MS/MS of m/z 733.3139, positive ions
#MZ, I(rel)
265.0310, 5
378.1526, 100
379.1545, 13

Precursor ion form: [2M+Na]+
Which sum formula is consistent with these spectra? C16H20F3N5O
MS2 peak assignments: 265.0310 C9H5F3N4NaO+
Predicted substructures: urea, pyridine, trifluoromethyl
Canonical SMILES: CC(N(C)C(=O)NCc1nnc2ccc(C(F)(F)F)cn12)C1(C)CC1
MS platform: Bruker timsTOF Pro 2
Which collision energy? 40 eV
CCS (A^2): 264.2
